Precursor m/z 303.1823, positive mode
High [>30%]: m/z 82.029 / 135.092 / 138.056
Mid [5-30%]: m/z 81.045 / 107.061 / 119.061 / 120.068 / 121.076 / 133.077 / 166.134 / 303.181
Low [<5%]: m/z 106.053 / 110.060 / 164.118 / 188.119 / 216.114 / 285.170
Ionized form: [M+H]+
Give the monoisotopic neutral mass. 302.1743
Which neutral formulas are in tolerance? C11H25F3N4S (-0.6 ppm), C8H24ClFN8O (+1.5 ppm), C16H22N4O2 (+2.5 ppm), C13H26ClF3N2 (+4.5 ppm), C9H19FN10O (+7.6 ppm); 16 CHNOPSFCl formulas within 10 ppm
Which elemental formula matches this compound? C16H22N4O2
MS2 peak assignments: 138.056 C7H8NO2+, 135.092 C8H11N2+, 82.029 C4H4NO+
SMILES: CCc1onc(C)c1C(=O)N(C)CC1CCn2ccnc2C1
Which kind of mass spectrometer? Bruker timsTOF Pro 2
Energy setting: 40 eV
CCS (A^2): 172.7
